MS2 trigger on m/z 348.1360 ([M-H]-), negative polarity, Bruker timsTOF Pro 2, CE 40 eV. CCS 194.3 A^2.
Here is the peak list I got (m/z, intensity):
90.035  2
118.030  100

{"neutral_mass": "349.1426", "formula": "C20H19N3O3", "smiles": "c1cc(C#N)ccc1OC1CN(C(=O)NC2COc3ccc(C)cc32)C1"}
